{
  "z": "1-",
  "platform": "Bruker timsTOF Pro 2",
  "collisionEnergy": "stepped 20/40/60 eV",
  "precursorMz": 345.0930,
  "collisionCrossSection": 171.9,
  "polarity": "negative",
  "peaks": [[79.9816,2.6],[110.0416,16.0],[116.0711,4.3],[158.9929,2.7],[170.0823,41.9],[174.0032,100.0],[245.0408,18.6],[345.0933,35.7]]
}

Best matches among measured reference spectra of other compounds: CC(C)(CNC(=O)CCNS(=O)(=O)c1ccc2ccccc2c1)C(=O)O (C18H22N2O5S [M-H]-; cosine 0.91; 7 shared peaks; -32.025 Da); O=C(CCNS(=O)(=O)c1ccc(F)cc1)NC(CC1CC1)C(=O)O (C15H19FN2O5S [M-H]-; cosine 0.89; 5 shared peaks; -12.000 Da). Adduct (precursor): [M-H]-. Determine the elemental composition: C14H19FN2O5S. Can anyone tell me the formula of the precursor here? C14H18FN2O5S-. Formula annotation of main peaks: 245.0408 C9H10FN2O3S-; 174.0032 C6H5FNO2S-; 170.0823 C8H12NO3-. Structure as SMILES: CC(NC(=O)CCNS(=O)(=O)c1ccc(F)cc1)C(C)C(=O)O. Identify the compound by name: 3-[3-(4-fluorobenzenesulfonamido)propanamido]-2-methylbutanoic acid.
